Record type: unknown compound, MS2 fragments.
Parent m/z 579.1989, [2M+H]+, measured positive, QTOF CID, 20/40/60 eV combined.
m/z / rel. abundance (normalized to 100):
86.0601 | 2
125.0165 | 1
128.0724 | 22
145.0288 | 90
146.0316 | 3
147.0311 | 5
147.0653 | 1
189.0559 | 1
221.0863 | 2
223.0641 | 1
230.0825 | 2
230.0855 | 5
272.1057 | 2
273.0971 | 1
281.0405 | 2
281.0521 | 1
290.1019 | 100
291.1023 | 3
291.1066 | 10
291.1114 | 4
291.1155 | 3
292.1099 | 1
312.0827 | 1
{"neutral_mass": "289.0950", "precursor_ion": "C30H31N2O10+", "fragments": "290.1019 C15H16NO5+, 145.0288 C9H5O2+, 128.0724 C6H10NO2+", "formula": "C15H15NO5", "rdbe": "9", "groups": "carboxylic acid, amide, benzene ring, morpholine, furan", "smiles": "O=C(O)CC1CN(C(=O)c2coc3ccccc23)CCO1", "name": "2-[4-(1-benzofuran-3-carbonyl)morpholin-2-yl]acetic acid"}
